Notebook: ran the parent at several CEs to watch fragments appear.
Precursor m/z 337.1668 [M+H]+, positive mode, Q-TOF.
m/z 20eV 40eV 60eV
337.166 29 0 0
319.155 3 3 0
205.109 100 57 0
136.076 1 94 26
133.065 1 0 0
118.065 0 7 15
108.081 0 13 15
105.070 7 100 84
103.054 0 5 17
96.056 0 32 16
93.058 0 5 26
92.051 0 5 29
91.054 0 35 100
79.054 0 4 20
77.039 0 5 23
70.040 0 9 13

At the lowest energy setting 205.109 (C10H13N4O+) is the base peak; at the highest, 91.054 (C7H7+) is.
Formula: C19H20N4O2. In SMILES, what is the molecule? O=C(CCc1ccccc1)Nc1cccc(OCCn2cncn2)c1.
